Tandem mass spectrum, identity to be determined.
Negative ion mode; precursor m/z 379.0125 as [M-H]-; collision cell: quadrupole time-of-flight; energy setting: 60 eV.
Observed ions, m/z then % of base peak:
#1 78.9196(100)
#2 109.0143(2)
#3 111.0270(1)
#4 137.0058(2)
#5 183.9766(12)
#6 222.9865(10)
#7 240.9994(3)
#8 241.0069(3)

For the [M-H]- case the neutral comes to 379.0125 + 1.0073 = 380.0198 Da.
The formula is C16H17BrN2O2S (+1.0 ppm, RDBE 9).
Explaining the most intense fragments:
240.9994 C9H10BrN2O-, loss of C7H6OS
183.9766 C7H7BrN-, loss of C9H9NO2S
78.9196 Br-, loss of C16H16N2O2S; bromide
Record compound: N-{[(4-bromo-2-methylphenyl)carbamoyl]methyl}-3-(thiophen-3-yl)propanamide [C16H17BrN2O2S] Cc1cc(Br)ccc1NC(=O)CNC(=O)CCc1ccsc1
